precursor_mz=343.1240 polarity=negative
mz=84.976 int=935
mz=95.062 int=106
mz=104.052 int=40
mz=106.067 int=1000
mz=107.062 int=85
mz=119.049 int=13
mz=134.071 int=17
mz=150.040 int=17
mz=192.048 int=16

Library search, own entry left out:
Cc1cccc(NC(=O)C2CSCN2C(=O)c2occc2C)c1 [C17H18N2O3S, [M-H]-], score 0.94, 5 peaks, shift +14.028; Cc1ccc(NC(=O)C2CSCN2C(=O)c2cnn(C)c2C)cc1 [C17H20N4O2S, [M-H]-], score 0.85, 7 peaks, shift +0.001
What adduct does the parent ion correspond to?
[M-H]-
Possible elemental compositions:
C17H20N4O2S (+1.7 ppm), C14H18F6N2O (-3.1 ppm), C13H26ClFN2O3S (-7.0 ppm); 72 CHNOPSFCl formulas within 10 ppm
What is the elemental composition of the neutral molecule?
C17H20N4O2S
Annotation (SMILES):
Cc1ccc(NC(=O)C2CSCN2C(=O)c2cc(C)nn2C)cc1
Instrument:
Bruker timsTOF Pro 2
CE:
60 eV
Collision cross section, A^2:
184.8
